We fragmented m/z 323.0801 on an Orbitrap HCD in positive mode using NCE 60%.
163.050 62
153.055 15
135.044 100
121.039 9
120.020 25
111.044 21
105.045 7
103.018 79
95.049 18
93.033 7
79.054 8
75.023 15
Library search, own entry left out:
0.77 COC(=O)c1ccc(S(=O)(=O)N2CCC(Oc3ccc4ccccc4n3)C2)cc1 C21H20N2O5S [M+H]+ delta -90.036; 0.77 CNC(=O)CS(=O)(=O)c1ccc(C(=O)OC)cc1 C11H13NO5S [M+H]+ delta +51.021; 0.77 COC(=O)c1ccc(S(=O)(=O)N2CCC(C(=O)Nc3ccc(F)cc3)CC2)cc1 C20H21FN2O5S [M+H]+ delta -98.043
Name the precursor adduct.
[M+H]+
Neutral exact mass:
322.0736
Provide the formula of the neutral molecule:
C13H14N4O4S
Functional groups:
ester; methoxy; sulfonamide; benzene ring
Deduced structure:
COC(=O)c1ccc(S(=O)(=O)N2CC(n3ccnn3)C2)cc1
